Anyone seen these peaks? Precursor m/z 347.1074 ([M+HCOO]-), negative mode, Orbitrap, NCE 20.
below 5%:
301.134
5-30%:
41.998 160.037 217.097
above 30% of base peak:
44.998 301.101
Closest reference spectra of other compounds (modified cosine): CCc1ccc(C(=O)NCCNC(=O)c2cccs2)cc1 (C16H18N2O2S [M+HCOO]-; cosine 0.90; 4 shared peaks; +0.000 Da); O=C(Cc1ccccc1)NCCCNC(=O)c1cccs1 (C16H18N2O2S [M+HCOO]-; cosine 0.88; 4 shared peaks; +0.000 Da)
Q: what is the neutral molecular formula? C16H18N2O2S
Peak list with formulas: 301.101 C16H17N2O2S-; 217.097 C12H13N2O2-; 41.998 CNO-
